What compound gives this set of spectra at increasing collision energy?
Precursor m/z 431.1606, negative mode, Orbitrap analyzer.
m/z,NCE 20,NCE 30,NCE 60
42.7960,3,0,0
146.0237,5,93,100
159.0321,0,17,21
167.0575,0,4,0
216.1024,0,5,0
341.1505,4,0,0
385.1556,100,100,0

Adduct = [M+HCOO]-
Formula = C24H22N2O3
Smiles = CC(C)CC(C(=O)Nc1ccc2ccccc2c1)N1C(=O)c2ccccc2C1=O
